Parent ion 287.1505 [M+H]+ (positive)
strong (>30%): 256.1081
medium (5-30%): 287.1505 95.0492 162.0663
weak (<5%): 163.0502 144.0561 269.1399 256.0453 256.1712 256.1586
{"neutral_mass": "286.1430", "formula": "C15H18N4O2", "fragments": "256.1081 C14H14N3O2+; 162.0663 C8H8N3O+; 95.0492 C6H7O+", "smiles": "C1(C(=O)NC)CCCC1NC(=O)c1ccc2[nH]ccc2n1", "instrument": "Orbitrap ID-X", "collision_energy": "NCE 15%"}
